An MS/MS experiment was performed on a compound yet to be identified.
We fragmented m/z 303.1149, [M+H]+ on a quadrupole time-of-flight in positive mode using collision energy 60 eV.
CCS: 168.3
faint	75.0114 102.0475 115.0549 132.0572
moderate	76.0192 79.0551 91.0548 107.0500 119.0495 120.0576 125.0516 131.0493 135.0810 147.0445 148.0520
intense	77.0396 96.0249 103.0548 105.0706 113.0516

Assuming [M+H]+, what neutral mass results? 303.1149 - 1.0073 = 302.1076 Da.
formula_candidates=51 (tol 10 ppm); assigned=C16H15FN2O3; error=+3.2 ppm; rdbe=10
Breaking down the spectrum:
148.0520 C9H8O2+, loss of C7H8FN2O
147.0445 C9H7O2+, loss of C7H9FN2O
131.0493 C9H7O+, loss of C7H9FN2O2
125.0516 C6H6FN2+, loss of C10H10O3
119.0495 C8H7O+, loss of C8H9FN2O2
113.0516 C5H6FN2+, loss of C11H10O3
96.0249 C5H3FN+, loss of C11H13NO3
Which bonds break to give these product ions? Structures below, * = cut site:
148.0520 *Oc1ccc2c(c1)CC(*)CO2
147.0445 *Oc1ccc2c(c1)CC(*)CO2
131.0493 *c1ccc2c(c1)CC(*)CO2
119.0495 *Cc1cc(OC)ccc1*
Verdict: COc1ccc2c(c1)CC(C(=O)Nc1ccc(F)cn1)CO2 (formula C16H15FN2O3).
